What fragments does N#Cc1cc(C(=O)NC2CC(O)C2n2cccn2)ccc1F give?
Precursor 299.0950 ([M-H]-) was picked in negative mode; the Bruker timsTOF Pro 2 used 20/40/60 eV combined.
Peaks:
strong (>30%): 100.0194 [C7H2N-] 120.0255 [C7H3FN-] 163.0314 [C8H4FN2O-] 174.0239 [C9H3FN2O-] 189.0474 [C10H6FN2O-] 281.0852 [C15H10FN4O-] 299.0955 [C15H12FN4O2-]
medium (5-30%): 74.0035 [C5N-] 145.0207 [C8H2FN2-] 213.0468 [C12H6FN2O-]
weak (<5%): 132.0566 [C7H6N3-] 135.0564 [C7H7N2O-] 154.0174 [C9H2N2O-] 160.0516 [C8H6N3O-] 254.0738 [C14H9FN3O-] 255.0689 [C13H8FN4O-]
Ion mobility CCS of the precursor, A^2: 166.5
